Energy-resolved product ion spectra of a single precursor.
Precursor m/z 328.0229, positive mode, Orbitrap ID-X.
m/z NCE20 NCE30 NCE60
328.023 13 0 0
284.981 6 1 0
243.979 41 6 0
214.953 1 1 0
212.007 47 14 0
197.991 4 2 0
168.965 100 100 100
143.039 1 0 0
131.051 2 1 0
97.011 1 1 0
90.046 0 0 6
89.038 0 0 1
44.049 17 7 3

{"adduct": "[M+H]+", "fragments": "243.979 C9H11BrNS+, 212.007 C9H11BrN+, 168.965 C7H6Br+, 44.049 C2H6N+", "formula": "C11H14BrN5S", "smiles": "Cn1nnnc1SCCNCc1ccc(Br)cc1", "name": "N-(4-bromobenzyl)-2-[(1-methyl-1H-tetrazol-5-yl)sulfanyl]ethanamine"}
